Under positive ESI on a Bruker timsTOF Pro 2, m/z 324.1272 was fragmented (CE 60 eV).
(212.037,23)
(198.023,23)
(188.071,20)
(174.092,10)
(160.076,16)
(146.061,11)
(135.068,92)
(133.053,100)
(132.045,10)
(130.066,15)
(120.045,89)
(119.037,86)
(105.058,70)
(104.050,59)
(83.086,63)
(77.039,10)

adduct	[M+H]+
candidate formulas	C15H19FN3O2P (+0.1 ppm), C16H19ClFN3O (-0.4 ppm), C16H21NO4S (+2.5 ppm), C14H23F2NOS2 (+3.1 ppm), C10H22N5O3PS (+5.7 ppm); 44 CHNOPSFCl formulas within 10 ppm
formula	C16H21NO4S
fragments	135.068 C8H9NO+, 133.053 C8H7NO+, 105.058 C7H7N+
name	1-(6-methanesulfonyl-3,4-dihydro-2H-1,4-benzoxazin-4-yl)-2,4-dimethylpent-4-en-1-one
smiles	C=C(C)CC(C)C(=O)N1CCOc2ccc(S(C)(=O)=O)cc21
